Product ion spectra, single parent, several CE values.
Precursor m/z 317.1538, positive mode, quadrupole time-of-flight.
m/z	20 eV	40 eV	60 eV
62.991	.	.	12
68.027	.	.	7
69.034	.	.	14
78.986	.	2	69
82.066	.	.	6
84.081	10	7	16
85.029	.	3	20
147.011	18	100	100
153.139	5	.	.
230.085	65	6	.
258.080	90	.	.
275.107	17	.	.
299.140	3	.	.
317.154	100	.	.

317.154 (C14H25N2O4S+) rules the low-energy spectrum, and 147.011 (C5H7O3S+) rules the high-energy one.
Ionized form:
[M+H]+
Which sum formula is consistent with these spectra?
C14H24N2O4S
What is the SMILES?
CC(C)N1C(=O)CN(C(=O)C2(S(C)(=O)=O)CC2)CC1(C)C
What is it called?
4-(1-methanesulfonylcyclopropanecarbonyl)-6,6-dimethyl-1-(propan-2-yl)piperazin-2-one
